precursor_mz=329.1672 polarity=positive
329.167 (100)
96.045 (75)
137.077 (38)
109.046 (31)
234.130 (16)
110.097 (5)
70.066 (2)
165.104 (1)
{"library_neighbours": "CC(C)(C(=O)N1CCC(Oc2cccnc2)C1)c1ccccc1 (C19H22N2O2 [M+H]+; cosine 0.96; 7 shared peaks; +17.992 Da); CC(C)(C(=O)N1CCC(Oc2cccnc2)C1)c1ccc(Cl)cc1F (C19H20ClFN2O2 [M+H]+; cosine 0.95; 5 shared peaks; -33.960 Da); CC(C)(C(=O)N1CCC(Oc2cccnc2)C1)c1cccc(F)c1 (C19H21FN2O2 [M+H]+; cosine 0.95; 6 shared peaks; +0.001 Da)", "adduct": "[M+H]+", "candidate_formulas": "C13H27Cl2FN4 (+0.7 ppm), C19H21FN2O2 (+3.7 ppm), C18H29ClOS (-8.7 ppm); 42 CHNOPSFCl formulas within 10 ppm", "formula": "C19H21FN2O2", "diagnostic_ions": "109.046 = fluorobenzyl", "smiles": "CC(C)(C(=O)N1CCC(Oc2cccnc2)C1)c1ccc(F)cc1", "instrument": "Bruker timsTOF Pro 2", "collision_energy": "20/40/60 eV combined", "ccs": "174.1"}
